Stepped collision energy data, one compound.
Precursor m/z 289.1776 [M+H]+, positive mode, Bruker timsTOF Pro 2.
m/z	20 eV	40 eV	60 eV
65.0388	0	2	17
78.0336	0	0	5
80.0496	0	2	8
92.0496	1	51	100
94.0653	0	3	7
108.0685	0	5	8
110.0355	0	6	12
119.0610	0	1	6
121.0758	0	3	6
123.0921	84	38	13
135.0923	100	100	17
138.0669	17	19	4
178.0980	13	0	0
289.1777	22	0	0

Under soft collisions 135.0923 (C8H11N2+) leads; under hard collisions 92.0496 (C6H6N+) leads.
FRAGMENTS	178.0980 C9H12N3O+, 138.0669 C6H8N3O+, 135.0923 C8H11N2+, 123.0921 C7H11N2+, 110.0355 C4H4N3O+, 92.0496 C6H6N+
FORMULA	C14H20N6O
SMILES	n1cc(NC(=O)NCc2cccnc2N(C)C)cn1CC
NAME	1-{[2-(dimethylamino)pyridin-3-yl]methyl}-3-(1-ethyl-1H-pyrazol-4-yl)urea
